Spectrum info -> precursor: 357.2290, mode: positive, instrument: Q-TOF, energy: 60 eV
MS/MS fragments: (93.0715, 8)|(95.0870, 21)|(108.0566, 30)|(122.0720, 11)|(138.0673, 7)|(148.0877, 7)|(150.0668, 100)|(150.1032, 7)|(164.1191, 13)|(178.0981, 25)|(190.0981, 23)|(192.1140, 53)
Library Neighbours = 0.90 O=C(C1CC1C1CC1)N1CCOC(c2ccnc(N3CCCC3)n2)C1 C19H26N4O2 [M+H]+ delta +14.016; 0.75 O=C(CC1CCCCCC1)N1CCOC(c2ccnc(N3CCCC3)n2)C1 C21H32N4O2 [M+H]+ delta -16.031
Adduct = [M+H]+
Formula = C20H28N4O2
Smiles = C1CCN(c2nccc(C3CN(C(=O)C(C4CC4)C4CC4)CCO3)n2)C1
